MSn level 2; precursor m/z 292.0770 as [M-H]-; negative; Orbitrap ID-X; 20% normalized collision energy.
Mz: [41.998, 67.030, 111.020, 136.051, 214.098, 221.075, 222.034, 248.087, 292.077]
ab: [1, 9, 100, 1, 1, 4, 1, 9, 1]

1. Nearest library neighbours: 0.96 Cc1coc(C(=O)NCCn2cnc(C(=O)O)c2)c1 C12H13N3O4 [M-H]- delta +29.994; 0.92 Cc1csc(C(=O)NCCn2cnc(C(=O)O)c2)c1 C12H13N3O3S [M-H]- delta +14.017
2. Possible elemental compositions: C9H18ClF2NO5 (+0.4 ppm), C13H15N3O3S (+2.9 ppm), C10H14ClF2N5O (-4.2 ppm), C11H17FNO5P (+4.9 ppm); 21 CHNOPSFCl formulas within 5 ppm
3. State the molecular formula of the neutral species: C13H15N3O3S
4. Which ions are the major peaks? 248.087 C12H14N3OS-, 111.020 C4H3N2O2-, 67.030 C3H3N2-
5. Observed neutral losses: CO2 (carbon dioxide) to 248.087
6. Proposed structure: n1(CCNC(=O)c2ccc(CC)s2)cnc(C(=O)O)c1
